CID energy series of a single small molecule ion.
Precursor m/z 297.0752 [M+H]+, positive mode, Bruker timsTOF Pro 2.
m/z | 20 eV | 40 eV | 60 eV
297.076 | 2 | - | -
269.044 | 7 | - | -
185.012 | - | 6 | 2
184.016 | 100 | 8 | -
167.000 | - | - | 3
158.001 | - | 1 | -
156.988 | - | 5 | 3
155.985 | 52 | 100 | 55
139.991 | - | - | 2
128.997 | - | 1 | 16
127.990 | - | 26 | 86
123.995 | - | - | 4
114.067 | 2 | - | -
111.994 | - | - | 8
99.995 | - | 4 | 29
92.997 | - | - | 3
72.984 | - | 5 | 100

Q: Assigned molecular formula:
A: C12H13ClN4O3
Q: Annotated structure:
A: CCOc1ncc(C(=O)NCc2noc(C)n2)cc1Cl
